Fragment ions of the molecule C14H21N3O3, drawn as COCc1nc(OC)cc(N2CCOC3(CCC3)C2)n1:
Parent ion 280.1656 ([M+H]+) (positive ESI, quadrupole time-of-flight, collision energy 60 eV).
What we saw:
80.0374	151	C4H4N2+
80.0502	310	C5H6N+
81.0458	151	C4H5N2+
82.0294	752	C4H4NO+
93.0455	510	C5H5N2+
95.0609	140	C5H7N2+
96.0447	154	C5H6NO+
98.0607	999	C5H8NO+
107.0611	226	C6H7N2+
108.0328	431	C5H4N2O+
110.0607	127	C6H8NO+
119.0612	276	C7H7N2+
120.0323	152	C6H4N2O+
121.0403	832	C6H5N2O+
122.0483	314	C6H6N2O+
123.0553	256	C6H7N2O+
135.0556	243	C7H7N2O+
162.0672	175	C8H8N3O+
164.0822	508	C8H10N3O+
176.0822	330	C9H10N3O+
CCS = 166.1
